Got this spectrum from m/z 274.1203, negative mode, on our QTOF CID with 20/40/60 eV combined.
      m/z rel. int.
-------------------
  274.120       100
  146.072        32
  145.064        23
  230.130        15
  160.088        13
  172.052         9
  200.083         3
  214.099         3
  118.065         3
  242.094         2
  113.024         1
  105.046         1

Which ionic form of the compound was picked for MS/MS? [M-H]-
Give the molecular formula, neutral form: C14H17N3O3
What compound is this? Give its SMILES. C(CCC(=O)Nc1cc(C)c2cn[nH]c2c1)C(=O)OC
Which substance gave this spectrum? methyl 4-[(4-methyl-1H-indazol-6-yl)carbamoyl]butanoate
